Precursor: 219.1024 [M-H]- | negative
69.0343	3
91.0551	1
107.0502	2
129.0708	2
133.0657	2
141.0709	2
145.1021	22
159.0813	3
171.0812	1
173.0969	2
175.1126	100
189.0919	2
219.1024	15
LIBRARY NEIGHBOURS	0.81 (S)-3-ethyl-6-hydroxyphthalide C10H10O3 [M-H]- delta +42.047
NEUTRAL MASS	220.1099
FORMULA	C13H16O3
PRECURSOR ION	C13H15O3-
SMILES	Cc1ccccc1C1(C(=O)O)CCOCC1
INSTRUMENT	Orbitrap ID-X
COLLISION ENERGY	NCE 15/20/60 merged
